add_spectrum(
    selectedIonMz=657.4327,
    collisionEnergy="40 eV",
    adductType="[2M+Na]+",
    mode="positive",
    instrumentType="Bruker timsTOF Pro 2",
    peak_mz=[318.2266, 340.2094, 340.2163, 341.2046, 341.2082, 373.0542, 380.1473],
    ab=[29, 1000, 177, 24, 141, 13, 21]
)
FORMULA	C17H27N5O
FRAGMENTS	340.2094 C17H27N5NaO+
